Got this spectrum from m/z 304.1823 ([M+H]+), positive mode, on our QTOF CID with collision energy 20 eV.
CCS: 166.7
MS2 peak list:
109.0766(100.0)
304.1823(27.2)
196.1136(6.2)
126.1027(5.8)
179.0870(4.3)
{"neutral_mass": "303.1747", "precursor_ion": "C17H23FN3O+", "fragments": "196.1136 C11H15FNO+, 179.0870 C11H12FO+, 126.1027 C6H12N3+", "formula": "C17H22FN3O", "rdbe": "8", "groups": "amide; benzene ring; imidazole; aryl fluoride", "smiles": "CC(CC(=O)NC(C)(C)c1ncc[nH]1)Cc1cccc(F)c1", "name": "4-(3-fluorophenyl)-N-[2-(1H-imidazol-2-yl)propan-2-yl]-3-methylbutanamide"}
